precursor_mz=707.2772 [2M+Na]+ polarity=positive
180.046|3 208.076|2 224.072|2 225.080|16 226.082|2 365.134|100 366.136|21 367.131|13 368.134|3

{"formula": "C16H26N2O2S2", "smiles": "CC1CCC(NC(=O)CS(=O)Cc2csc(C(C)C)n2)CC1", "instrument": "Bruker timsTOF Pro 2", "collision_energy": "40 eV", "ccs": "279.0"}
